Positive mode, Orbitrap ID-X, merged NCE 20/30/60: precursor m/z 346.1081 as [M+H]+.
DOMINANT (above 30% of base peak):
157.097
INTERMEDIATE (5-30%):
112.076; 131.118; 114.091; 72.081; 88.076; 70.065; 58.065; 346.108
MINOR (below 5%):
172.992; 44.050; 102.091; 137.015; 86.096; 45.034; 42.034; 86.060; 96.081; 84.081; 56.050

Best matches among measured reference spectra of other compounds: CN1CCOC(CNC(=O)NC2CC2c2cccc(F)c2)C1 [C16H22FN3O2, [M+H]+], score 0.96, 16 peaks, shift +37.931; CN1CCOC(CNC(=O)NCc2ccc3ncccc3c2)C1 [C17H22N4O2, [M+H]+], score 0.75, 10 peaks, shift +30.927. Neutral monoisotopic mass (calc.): 345.1011. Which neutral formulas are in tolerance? C14H15N7O2S (+0.1 ppm), C15H21Cl2N3O2 (-0.7 ppm), C10H17F6NO5 (-0.8 ppm), C13H17ClFN5O3 (+1.2 ppm); 37 CHNOPSFCl formulas within 5 ppm. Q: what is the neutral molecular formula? C15H21Cl2N3O2. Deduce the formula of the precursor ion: C15H22Cl2N3O2+. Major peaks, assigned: 157.097 C7H13N2O2+; 131.118 C6H15N2O+; 114.091 C6H12NO+; 112.076 C6H10NO+; 88.076 C4H10NO+; 72.081 C4H10N+; 70.065 C4H8N+; 58.065 C3H8N+. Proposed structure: CN1CCOC(CNC(=O)NCCc2cc(Cl)cc(Cl)c2)C1.
